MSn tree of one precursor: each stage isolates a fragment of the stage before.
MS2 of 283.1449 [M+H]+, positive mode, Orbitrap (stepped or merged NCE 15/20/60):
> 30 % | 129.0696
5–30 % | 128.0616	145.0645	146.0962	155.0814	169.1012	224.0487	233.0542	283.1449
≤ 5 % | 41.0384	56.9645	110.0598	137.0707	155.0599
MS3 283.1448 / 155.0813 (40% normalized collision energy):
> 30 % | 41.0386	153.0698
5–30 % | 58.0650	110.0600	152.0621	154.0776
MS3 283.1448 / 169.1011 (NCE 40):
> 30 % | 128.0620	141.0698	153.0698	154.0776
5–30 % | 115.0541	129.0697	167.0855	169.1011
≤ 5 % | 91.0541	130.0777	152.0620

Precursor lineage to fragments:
C17H19N2O2+, minus C10H8 gives C7H11N2O2+
FORMULA: C17H18N2O2
SMILES: O=C(NC1C2Cc3ccccc3C21)C1CC(C2CC2)=NO1
